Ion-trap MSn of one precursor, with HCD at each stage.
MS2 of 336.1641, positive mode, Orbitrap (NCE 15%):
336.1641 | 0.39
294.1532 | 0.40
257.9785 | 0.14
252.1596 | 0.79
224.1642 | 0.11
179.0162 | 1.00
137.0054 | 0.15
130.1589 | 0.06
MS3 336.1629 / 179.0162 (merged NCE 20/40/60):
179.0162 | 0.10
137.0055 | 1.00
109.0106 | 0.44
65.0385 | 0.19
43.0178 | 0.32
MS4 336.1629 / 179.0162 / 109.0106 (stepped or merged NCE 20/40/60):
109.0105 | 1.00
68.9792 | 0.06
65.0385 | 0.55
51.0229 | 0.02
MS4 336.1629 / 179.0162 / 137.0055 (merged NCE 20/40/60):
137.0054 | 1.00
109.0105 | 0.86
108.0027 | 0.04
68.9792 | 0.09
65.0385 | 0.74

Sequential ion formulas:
C18H26NO3S+, minus C9H19NO gives C9H7O2S+, minus C3H2O2 gives C6H5S+
C18H26NO3S+, minus C9H19NO gives C9H7O2S+, minus C2H2O gives C7H5OS+
adduct	[M+H]+
formula	C18H25NO3S
smiles	CCCCC(CC)CN1C(=O)C(O)=C(C(C)=O)C1c1cccs1
